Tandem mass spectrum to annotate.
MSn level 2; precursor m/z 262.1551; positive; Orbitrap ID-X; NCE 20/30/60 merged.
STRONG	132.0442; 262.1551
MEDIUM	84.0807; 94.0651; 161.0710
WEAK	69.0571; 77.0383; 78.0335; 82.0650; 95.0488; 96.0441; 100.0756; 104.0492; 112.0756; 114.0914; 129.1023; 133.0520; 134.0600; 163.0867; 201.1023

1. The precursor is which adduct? [M+H]+
2. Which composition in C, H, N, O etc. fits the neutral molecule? C14H19N3O2
3. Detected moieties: alcohol, secondary amine, tertiary amine, pyridine, pyrrolidine, furan
4. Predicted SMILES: CN1CCC(O)(CNCc2cc3cnccc3o2)C1
